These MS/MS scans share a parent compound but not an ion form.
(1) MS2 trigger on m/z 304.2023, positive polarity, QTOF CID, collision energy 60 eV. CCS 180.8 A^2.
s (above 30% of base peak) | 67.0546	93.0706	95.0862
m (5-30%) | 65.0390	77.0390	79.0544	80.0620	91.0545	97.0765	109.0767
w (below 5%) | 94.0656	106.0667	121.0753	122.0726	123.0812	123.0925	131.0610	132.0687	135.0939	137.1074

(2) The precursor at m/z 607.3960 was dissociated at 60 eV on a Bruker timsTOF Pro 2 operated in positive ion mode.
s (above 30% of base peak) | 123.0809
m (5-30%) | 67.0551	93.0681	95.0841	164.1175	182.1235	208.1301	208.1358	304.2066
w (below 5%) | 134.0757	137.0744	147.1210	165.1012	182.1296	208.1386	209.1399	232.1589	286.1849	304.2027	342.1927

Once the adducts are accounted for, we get 303.1950 from 304.2023 as [M+H]+; 303.1944 from 607.3960 as [2M+H]+.
FORMULA	C17H25N3O2
FRAGMENTS	from the [M+H]+ precursor, 109.0767 C6H9N2+, 95.0862 C7H11+, 93.0706 C7H9+, 77.0390 C6H5+, 67.0546 C5H7+
SMILES	Cc1c(C2OCCC2NC(=O)C2=CCCCCC2)cnn1C
